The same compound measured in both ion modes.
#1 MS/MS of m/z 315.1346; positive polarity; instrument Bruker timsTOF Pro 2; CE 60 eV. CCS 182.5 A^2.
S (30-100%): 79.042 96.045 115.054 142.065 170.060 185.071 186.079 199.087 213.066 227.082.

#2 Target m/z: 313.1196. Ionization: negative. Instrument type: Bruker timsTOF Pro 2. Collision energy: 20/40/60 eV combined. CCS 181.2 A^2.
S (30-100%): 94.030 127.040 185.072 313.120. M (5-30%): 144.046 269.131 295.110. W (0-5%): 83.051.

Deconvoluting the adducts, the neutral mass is 314.1273 from 315.1346 as [M+H]+; 314.1269 from 313.1196 as [M-H]-.
Which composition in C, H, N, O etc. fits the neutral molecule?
C17H18N2O4
Fragment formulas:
from the [M+H]+ precursor, 186.079 C11H10N2O+, 185.071 C11H9N2O+, 142.065 C10H8N+, 96.045 C5H6NO+, 79.042 C5H5N+
Compound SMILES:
c1(NC(=O)CC(C)(C)C(=O)O)cccc(Oc2ccncc2)c1
Title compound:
2,2-dimethyl-3-{[3-(pyridin-4-yloxy)phenyl]carbamoyl}propanoic acid
